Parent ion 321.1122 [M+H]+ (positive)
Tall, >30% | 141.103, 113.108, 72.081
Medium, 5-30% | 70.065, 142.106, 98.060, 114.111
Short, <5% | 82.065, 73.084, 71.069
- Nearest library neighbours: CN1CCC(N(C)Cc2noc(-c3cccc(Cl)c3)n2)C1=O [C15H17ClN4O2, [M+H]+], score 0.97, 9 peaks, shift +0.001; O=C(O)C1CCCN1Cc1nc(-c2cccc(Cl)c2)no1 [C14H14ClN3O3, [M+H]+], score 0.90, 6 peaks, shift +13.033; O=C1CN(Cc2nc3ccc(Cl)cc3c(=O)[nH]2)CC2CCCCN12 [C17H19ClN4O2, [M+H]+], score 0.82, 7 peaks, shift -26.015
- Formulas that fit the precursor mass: C9H21FN2O7S (-1.3 ppm), C15H17ClN4O2 (+2.9 ppm), C10H22F2N2O3S2 (+2.9 ppm), C10H23ClFN2O4P (-5.9 ppm), C13H21O7P (+7.6 ppm); 69 CHNOPSFCl formulas within 10 ppm
- what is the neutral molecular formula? C15H17ClN4O2
- Do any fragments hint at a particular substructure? 70.065 = pyrrolinium (proline/pyrrolidine immonium)
- Functional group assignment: lactam; tertiary amine; benzene ring; aryl chloride
- SMILES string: CN1CCC(N(C)Cc2nc(-c3cccc(Cl)c3)no2)C1=O
- Instrument: Bruker timsTOF Pro 2
- Which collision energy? 40 eV
- CCS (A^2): 172.4
